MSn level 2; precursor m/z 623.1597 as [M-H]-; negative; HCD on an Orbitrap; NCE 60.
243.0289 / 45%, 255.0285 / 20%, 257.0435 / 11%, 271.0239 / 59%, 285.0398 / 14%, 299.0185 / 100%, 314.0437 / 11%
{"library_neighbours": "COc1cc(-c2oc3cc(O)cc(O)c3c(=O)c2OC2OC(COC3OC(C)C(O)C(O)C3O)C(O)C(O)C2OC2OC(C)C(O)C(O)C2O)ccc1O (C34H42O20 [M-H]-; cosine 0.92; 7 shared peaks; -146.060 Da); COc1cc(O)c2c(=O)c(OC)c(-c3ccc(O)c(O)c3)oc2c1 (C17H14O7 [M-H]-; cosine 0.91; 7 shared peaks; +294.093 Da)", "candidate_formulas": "C24H30FN8O7PS (-1.6 ppm), C20H32F4N6O8S2 (+1.7 ppm), C28H32O16 (-3.3 ppm), C23H37ClF3N2O8PS (+3.3 ppm), C31H33N2O8PS (-4.1 ppm); 529 CHNOPSFCl formulas within 5 ppm", "formula": "C28H32O16", "fragments": "299.0185 C15H7O7-, 285.0398 C15H9O6-, 271.0239 C14H7O6-, 257.0435 C14H9O5-, 255.0285 C14H7O5-", "rdbe": "13", "class": "Flavonoid glycosides", "np_class": "Shikimates and Phenylpropanoids > Flavonoids > Flavonols", "groups": "phenol, alcohol, methoxy, glycoside, benzene ring", "smiles": "COc1cc(-c2oc3cc(O)cc(O)c3c(=O)c2OC2OC(CO)C(O)C(O)C2OC2OC(C)C(O)C(O)C2O)ccc1O", "name": "Isorhamnetin 3-neohesperidoside", "reported_from": "Calendula officinalis, Zea mays"}
